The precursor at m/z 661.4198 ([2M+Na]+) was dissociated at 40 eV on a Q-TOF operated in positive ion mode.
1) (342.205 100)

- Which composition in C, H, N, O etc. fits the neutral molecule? C19H29NO3
- Identify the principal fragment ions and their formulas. 342.205 C19H29NNaO3+
